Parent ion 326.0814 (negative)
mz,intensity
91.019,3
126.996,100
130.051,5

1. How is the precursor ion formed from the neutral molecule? [M-H]-
2. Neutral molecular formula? C15H18ClNO5
3. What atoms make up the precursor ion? C15H17ClNO5-
4. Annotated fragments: 130.051 C5H8NO3-, 126.996 C6H4ClO-, 91.019 C6H3O-
5. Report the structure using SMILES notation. O=C(O)C1COCCN1C(=O)CCCOc1ccccc1Cl
6. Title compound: 4-[4-(2-chlorophenoxy)butanoyl]morpholine-3-carboxylic acid
7. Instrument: Bruker timsTOF Pro 2
8. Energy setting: 60 eV
9. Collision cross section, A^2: 176.3
